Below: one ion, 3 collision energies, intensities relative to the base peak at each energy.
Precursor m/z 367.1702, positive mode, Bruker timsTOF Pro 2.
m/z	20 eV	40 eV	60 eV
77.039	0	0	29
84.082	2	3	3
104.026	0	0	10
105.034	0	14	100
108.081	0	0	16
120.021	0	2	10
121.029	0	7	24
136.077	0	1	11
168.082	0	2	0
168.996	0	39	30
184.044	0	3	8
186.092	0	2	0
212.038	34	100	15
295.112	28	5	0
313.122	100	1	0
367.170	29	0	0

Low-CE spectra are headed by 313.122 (C14H21N2O4S+); high-CE spectra are headed by 105.034 (C7H5O+).
ADDUCT: [M+H]+
FRAGMENTS: 313.122 C14H21N2O4S+; 295.112 C14H19N2O3S+; 212.038 C9H10NO3S+; 168.996 C7H5O3S+; 136.077 C8H10NO+; 121.029 C7H5O2+; 108.081 C7H10N+; 105.034 C7H5O+
FORMULA: C18H26N2O4S
SMILES: CN(C)S(=O)(=O)c1cccc(C(=O)N2CCCC(OCC3CC3)C2)c1
